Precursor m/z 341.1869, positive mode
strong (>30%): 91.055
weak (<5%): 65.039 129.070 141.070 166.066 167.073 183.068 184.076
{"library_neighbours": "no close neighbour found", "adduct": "[M+H]+", "formula": "C20H24N2O3", "name": "2-(benzyloxy)-N-methyl-N-[(oxan-3-yl)methyl]pyridine-4-carboxamide", "smiles": "CN(CC1CCCOC1)C(=O)c1ccnc(OCc2ccccc2)c1", "instrument": "Bruker timsTOF Pro 2", "collision_energy": "60 eV", "ccs": "181.8"}
